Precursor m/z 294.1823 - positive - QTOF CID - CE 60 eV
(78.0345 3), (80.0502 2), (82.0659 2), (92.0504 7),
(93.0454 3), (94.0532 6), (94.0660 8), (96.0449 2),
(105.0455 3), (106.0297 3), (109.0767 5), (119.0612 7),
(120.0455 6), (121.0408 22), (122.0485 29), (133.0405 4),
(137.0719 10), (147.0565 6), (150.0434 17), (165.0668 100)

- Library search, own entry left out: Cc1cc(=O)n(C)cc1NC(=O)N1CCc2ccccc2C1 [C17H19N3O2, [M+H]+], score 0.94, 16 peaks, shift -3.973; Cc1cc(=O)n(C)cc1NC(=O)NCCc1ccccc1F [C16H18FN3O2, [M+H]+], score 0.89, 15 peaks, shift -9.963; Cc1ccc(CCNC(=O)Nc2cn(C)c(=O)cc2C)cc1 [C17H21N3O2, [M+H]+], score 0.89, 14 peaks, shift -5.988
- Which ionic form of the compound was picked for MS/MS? [M+H]+
- Enter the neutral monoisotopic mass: 293.1739
- Possible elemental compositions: C15H23N3O3 (+3.7 ppm), C13H20FN7 (-4.8 ppm), C10H24ClN7O (+6.6 ppm), C8H20FN9O2 (+9.0 ppm), C15H26ClF2N (+9.7 ppm); 14 CHNOPSFCl formulas within 10 ppm
- Give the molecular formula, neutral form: C15H23N3O3
- Assign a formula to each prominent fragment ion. 165.0668 C8H9N2O2+; 150.0434 C7H6N2O2+; 137.0719 C7H9N2O+; 122.0485 C6H6N2O+; 121.0408 C6H5N2O+; 119.0612 C7H7N2+; 94.0660 C6H8N+; 92.0504 C6H6N+
- Loss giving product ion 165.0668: C7H15NO
- What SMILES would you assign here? CCN(CC1CCCO1)C(=O)Nc1cn(C)c(=O)cc1C
